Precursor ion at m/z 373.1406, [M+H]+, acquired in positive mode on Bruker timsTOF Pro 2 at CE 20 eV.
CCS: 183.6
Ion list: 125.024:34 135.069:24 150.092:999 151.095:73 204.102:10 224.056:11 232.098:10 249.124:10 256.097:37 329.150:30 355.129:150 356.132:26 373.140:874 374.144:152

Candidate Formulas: C19H20N2O6 (+3.2 ppm), C15H30FO3PS2 (-6.7 ppm), C16H30ClFO2S2 (-7.1 ppm); 105 CHNOPSFCl formulas within 10 ppm
Formula: C19H20N2O6
Neutral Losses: H2O (water) to 355.129
Smiles: COc1ccc(C)cc1N1CC(C(=O)NCc2ccc(C(=O)O)o2)CC1=O
